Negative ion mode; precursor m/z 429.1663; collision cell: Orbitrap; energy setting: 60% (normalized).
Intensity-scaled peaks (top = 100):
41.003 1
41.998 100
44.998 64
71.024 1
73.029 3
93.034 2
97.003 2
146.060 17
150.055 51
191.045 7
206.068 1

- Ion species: [M+HCOO]-
- What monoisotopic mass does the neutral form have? 384.1685
- Identify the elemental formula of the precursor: C22H25N2O7-
- What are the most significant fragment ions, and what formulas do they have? 44.998 CHO2-, 41.998 CNO-
- What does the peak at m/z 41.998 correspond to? CNO-
- Identify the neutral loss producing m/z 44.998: C21H24N2O5
- List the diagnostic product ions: 41.998 = cyanate
- Composition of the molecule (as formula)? C21H24N2O5
- how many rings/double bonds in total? 11
- Which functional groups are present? ester; amide; methoxy; benzene ring
- What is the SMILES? COC(=O)CCNC(=O)C(Cc1ccccc1)NC(=O)c1ccc(OC)cc1
